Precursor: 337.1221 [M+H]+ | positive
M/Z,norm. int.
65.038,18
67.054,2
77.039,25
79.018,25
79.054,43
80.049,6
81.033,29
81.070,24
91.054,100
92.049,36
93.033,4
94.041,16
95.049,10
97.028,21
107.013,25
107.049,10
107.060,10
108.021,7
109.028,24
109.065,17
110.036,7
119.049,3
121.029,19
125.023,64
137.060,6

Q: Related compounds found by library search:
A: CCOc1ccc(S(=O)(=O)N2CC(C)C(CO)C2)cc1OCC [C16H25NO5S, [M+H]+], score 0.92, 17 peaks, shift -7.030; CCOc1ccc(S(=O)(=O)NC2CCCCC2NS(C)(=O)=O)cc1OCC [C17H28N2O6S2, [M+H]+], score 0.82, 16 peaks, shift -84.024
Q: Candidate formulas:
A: C16H26ClFS2 (-0.1 ppm), C16H20N2O4S (+1.3 ppm), C17H21FN2S2 (+5.4 ppm); 76 CHNOPSFCl formulas within 10 ppm
Q: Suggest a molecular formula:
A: C16H20N2O4S
Q: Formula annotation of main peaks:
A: 109.065 C7H9O+, 107.060 C6H7N2+, 92.049 C6H6N+, 91.054 C7H7+, 77.039 C6H5+
Q: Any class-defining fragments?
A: 77.039 = phenyl
Q: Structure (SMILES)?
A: O(CC)c1cc(S(=O)(=O)NCc2ccccn2)ccc1OCC
Q: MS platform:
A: Bruker timsTOF Pro 2
Q: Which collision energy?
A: 60 eV
Q: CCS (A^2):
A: 184.1
